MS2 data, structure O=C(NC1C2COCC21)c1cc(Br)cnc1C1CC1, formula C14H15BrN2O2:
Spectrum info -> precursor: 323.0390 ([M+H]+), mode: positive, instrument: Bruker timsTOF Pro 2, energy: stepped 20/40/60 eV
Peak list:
89.039 -> 10 | 90.047 -> 17 | 116.050 -> 9 | 117.058 -> 100 | 144.045 -> 4 | 145.053 -> 31 | 194.968 -> 3 | 195.976 -> 13 | 223.971 -> 49 | 323.039 -> 26
